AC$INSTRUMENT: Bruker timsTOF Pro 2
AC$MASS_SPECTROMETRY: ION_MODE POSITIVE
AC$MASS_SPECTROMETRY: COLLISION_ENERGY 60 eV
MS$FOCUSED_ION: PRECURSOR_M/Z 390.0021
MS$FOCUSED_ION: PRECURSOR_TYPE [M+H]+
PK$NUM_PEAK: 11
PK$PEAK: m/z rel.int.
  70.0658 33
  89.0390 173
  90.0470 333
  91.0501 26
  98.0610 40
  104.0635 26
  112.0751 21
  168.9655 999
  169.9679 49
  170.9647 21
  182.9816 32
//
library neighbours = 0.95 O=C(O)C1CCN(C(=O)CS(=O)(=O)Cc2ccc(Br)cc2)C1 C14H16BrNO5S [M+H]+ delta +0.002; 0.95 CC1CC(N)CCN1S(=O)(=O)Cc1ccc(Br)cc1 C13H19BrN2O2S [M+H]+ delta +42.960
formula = C14H16BrNO5S
diagnostic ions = 70.0658 = pyrrolinium (proline/pyrrolidine immonium)
smiles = O=C(O)C1CCN(C(=O)CS(=O)(=O)Cc2cccc(Br)c2)C1
